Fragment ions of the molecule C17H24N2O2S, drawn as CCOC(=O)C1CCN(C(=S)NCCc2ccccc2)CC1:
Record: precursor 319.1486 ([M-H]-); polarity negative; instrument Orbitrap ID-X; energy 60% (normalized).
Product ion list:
(43.018,19%) = C2H3O-
(57.975,100%) = CNS-
(91.055,27%) = C7H7-
(110.061,30%) = C6H8NO-
(128.071,13%) = C6H10NO2-
(135.027,30%)
(162.038,30%) = C9H8NS-
